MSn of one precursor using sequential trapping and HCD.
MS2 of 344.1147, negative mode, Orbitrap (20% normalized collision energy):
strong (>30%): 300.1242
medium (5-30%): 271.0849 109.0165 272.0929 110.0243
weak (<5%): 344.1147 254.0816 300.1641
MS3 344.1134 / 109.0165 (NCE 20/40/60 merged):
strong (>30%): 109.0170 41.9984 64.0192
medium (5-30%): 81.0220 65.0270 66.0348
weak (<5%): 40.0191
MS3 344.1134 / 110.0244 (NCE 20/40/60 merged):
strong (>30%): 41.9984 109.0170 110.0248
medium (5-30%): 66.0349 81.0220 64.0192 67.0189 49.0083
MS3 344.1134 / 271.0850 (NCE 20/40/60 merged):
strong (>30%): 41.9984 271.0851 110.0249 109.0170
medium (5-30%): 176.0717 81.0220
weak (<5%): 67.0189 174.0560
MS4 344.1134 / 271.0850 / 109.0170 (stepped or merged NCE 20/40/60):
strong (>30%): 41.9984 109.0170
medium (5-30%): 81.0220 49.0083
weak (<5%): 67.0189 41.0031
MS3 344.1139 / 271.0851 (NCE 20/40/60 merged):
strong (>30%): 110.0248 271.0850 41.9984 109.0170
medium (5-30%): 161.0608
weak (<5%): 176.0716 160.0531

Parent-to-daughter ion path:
C18H18NO6-, minus C13H15O4 gives C5H3NO2-
C18H18NO6-, minus C13H14O4 gives C5H4NO2-
C18H18NO6-, minus C3H5O2 gives C15H13NO4-, minus C10H10O2 gives C5H3NO2-
{"adduct": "[M-H]-", "formula": "C18H19NO6", "smiles": "CCOc1cc2c(cc1CNC(=O)c1ccc(C(=O)O)o1)OC(C)C2"}
